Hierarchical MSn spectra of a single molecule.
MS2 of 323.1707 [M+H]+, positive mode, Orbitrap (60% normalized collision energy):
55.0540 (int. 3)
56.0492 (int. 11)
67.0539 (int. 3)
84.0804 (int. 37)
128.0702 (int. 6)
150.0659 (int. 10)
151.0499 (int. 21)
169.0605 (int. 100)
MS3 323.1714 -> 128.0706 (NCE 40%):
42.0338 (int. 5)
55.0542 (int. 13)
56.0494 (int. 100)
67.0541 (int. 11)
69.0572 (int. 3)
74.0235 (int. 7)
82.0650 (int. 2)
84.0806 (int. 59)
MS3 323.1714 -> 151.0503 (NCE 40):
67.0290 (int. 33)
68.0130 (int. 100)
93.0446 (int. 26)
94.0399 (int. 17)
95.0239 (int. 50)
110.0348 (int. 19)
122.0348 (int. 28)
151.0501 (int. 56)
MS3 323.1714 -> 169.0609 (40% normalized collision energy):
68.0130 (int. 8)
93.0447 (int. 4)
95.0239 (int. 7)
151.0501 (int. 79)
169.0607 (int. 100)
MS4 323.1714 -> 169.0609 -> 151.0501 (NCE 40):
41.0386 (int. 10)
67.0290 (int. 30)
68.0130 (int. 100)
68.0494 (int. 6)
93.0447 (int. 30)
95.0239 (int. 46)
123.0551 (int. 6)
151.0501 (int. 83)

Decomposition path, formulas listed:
C15H23N4O4+ -(C9H13N3O2)-> C6H10NO2+
C15H23N4O4+ -(C8H16N2O2)-> C7H7N2O2+
C15H23N4O4+ -(C8H14N2O)-> C7H9N2O3+ -(H2O)-> C7H7N2O2+
Q: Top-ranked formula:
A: C15H22N4O4
Q: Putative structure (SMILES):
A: CCOC(=O)N1CCC(NC(=O)c2cc3n(n2)CCCO3)CC1
